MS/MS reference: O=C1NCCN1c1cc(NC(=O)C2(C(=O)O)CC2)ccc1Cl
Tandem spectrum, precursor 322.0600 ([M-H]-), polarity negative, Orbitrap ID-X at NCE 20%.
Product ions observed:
41.9981|10 CNO-, 210.0434|13 C9H9ClN3O-, 235.0638|15 C12H12ClN2O-, 242.0929|3 C13H12N3O2-, 278.0695|100 C13H13ClN3O2-, 322.0596|27 C14H13ClN3O4-
